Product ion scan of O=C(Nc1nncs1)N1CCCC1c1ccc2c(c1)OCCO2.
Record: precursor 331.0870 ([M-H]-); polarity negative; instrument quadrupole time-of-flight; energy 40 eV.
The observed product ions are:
strong (>30%): 176.0720 [C10H10NO2-] 272.1047
medium (5-30%): 148.0757 [C9H10NO-]
weak (<5%): 174.0932 [C11H12NO-]
CCS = 185.3
